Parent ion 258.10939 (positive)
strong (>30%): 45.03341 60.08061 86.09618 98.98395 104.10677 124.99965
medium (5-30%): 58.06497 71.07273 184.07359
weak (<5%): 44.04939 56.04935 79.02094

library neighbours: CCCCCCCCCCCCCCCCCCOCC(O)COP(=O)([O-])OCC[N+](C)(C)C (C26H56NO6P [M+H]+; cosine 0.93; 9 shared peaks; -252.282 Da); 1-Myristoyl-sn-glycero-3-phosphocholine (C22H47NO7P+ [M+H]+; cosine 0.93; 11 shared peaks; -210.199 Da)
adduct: [M]+
formula: C8H21NO6P+
fragments: 184.07359 C5H15NO4P+; 124.99965 C2H6O4P+; 104.10677 C5H14NO+; 98.98395 H4O4P+; 86.09618 C5H12N+; 71.07273 C4H9N+; 60.08061 C3H10N+; 45.03341 C2H5O+
diagnostic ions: 184.07359 = phosphocholine head group; 104.10677 = choline; 60.08061 = protonated trimethylamine; 58.06497 = dimethyliminium
class: Glycerophosphocholines
np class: Fatty acids / Glycerophospholipids
name: Choline Alfoscerate
smiles: C[N+](C)(C)CCOP(=O)(O)OCC(O)CO
instrument: Orbitrap ID-X
collision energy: 60% (normalized)
